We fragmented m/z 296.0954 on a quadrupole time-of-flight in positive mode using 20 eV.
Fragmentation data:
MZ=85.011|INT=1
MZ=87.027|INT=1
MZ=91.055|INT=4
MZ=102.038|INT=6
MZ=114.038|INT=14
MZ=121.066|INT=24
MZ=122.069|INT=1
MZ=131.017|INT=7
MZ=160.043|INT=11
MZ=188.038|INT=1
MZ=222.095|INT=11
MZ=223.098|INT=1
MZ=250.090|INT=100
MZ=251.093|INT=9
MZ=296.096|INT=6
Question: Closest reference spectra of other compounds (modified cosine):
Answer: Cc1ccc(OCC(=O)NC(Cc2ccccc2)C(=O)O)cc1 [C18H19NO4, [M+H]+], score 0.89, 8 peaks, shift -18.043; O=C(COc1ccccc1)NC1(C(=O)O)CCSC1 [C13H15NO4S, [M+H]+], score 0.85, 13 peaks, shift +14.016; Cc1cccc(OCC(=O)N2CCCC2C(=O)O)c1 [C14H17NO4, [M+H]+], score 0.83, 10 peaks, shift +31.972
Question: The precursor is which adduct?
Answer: [M+H]+
Question: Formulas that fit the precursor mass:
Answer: C12H11F2N5O2 (+0.1 ppm), C14H17NO4S (+1.0 ppm), C9H15ClF5N3 (+2.2 ppm), C7H17F3N3O4P (-9.3 ppm), C10H19ClN3O3P (+9.7 ppm); 38 CHNOPSFCl formulas within 10 ppm
Question: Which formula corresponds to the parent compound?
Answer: C14H17NO4S
Question: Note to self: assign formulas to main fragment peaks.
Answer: 250.090 C13H16NO2S+; 121.066 C8H9O+; 114.038 C5H8NS+
Question: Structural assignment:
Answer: Cc1ccccc1OCC(=O)NC1(C(=O)O)CCSC1
